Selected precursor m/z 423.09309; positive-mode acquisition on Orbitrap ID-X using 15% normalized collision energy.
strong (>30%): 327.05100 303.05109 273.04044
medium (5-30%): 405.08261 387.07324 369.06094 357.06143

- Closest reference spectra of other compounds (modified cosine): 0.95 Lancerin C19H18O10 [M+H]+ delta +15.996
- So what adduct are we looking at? [M+H]+
- Neutral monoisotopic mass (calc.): 422.0849
- Candidate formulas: C12H15F5N4O7 (-0.7 ppm), C19H18O11 (+2.1 ppm), C10H24Cl2N8O2S2 (+4.1 ppm); 142 CHNOPSFCl formulas within 5 ppm
- Which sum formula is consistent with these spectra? C19H18O11
- Which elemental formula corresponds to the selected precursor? C19H19O11+
- Peak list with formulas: 369.06094 C19H13O8+; 357.06143 C18H13O8+; 327.05100 C17H11O7+; 303.05109 C15H11O7+; 273.04044 C14H9O6+
- Product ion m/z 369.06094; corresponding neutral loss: H6O3
- Biosynthetic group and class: Shikimates and Phenylpropanoids; Xanthones; Plant xanthones
- Structural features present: phenol; alcohol; benzene ring
- Identify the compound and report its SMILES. O=c1c2cc(O)c(O)cc2oc2cc(O)c(C3OC(CO)C(O)C(O)C3O)c(O)c12
- Can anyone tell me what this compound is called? Mangiferin
- Reported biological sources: Mangifera indica, Salacia reticulata, Hypericum sampsonii and others
